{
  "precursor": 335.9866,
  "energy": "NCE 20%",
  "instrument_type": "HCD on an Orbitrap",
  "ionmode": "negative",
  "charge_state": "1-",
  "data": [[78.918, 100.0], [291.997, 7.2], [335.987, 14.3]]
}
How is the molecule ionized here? [M-H]-. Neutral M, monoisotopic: 336.9950. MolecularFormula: C14H12BrNO4. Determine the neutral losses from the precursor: CO2 (carbon dioxide) to 291.997. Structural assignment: O=C(CCc1ccco1)Nc1cc(Br)cc(C(=O)O)c1.
